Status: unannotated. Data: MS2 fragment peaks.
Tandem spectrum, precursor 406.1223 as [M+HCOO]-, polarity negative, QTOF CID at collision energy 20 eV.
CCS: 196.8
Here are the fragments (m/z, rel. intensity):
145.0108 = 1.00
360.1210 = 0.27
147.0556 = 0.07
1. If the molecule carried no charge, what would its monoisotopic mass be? 361.1238
2. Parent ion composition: C19H18F2N3O5-
3. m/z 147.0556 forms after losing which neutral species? C11H11F2NO4
4. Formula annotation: C18H17F2N3O3
5. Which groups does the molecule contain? urea, benzene ring, pyridine, pyrrolidine, aryl fluoride
6. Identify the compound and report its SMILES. Cc1cnccc1CNC(=O)N1CC2Oc3c(F)ccc(F)c3OC2C1
